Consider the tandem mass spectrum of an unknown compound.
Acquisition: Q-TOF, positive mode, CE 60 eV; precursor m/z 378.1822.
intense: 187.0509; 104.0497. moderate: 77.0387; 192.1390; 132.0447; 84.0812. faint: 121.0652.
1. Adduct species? [M+H]+
2. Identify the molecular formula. C22H23N3O3
3. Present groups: amide; phenol; methoxy; benzene ring; piperidine; pyrazole
4. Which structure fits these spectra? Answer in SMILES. COc1cccc(C2CCN(C(=O)c3nn(-c4ccccc4)cc3O)CC2)c1
